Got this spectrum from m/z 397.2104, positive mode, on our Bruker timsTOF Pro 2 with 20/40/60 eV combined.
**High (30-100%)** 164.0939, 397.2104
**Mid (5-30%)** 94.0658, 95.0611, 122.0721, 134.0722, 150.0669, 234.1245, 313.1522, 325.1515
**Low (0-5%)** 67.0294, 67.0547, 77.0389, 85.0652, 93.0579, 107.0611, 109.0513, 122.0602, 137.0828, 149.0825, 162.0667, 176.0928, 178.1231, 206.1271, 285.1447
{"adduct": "[M+H]+", "neutral_mass": "396.2022", "candidate_formulas": "C23H31ClF2O (-0.1 ppm), C19H24N8O2 (+2.3 ppm), C17H34Cl2N4O2 (-7.0 ppm), C21H33FN2S2 (-9.6 ppm); 75 CHNOPSFCl formulas within 10 ppm", "formula": "C19H24N8O2", "fragments": "325.1515 C15H17N8O+; 313.1522 C14H17N8O+; 164.0939 C7H10N5+; 150.0669 C7H8N3O+; 134.0722 C7H8N3+; 122.0721 C6H8N3+; 95.0611 C5H7N2+; 85.0652 C5H9O+", "smiles": "CCNc1cnc(-c2noc(C3CCc4nnn(C5CCOCC5)c4C3)n2)cn1"}
